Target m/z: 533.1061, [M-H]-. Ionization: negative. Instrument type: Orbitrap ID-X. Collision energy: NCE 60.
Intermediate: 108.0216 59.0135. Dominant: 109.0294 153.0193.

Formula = C22H27ClO13
Class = Organooxygen compounds / Carbohydrates and carbohydrate conjugates
Smiles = OC1C(CO)OC(OC2OC3CC4C(OC(=O)c5ccc(O)c(O)c5)C(Cl)C(O)(CO3)C24)C(O)C1O
